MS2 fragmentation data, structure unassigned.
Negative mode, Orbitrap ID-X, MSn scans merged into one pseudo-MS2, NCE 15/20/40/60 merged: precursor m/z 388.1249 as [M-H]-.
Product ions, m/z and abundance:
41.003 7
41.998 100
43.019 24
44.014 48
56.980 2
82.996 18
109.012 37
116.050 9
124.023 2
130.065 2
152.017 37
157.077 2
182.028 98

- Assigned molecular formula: C18H20FN5O2S
- Structure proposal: Cc1c(NC(=O)NC(CCO)c2cccs2)nnn1Cc1ccccc1F
